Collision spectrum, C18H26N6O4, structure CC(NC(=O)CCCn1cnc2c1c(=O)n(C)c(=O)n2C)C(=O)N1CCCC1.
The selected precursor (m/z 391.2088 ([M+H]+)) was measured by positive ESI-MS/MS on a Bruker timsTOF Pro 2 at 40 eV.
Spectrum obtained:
192.0772:100 249.0985:70 211.1445:18 98.0963:15 112.0758:15 72.0806:12 126.0914:8 221.1037:4
CCS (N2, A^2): 192.1
